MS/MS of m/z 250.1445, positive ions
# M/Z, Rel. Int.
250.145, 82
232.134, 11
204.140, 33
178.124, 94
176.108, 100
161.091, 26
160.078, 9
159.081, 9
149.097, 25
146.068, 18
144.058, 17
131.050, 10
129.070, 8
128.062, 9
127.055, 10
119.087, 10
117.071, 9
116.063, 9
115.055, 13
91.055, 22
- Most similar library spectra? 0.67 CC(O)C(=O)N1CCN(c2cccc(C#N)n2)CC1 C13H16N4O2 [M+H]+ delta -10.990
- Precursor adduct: [M+H]+
- Formulas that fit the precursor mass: C11H20FNO4 (-1.7 ppm), C14H19NO3 (+2.9 ppm), C12H21F2NS (+3.8 ppm), C9H20ClN5O (+6.4 ppm), C8H20N5O2P (+7.1 ppm); 8 CHNOPSFCl formulas within 10 ppm
- What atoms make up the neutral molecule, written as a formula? C14H19NO3
- Product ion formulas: 232.134 C14H18NO2+, 204.140 C13H18NO+, 178.124 C11H16NO+, 176.108 C11H14NO+, 149.097 C10H13O+, 144.058 C10H8O+, 115.055 C9H7+, 91.055 C7H7+
- Characteristic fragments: 91.055 = benzyl/tropylium
- What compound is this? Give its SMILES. COc1cccc2c1CCN(C(=O)C(C)O)CC2
- Which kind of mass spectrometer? Bruker timsTOF Pro 2
- Collision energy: stepped 20/40/60 eV
- Collision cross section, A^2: 153.6
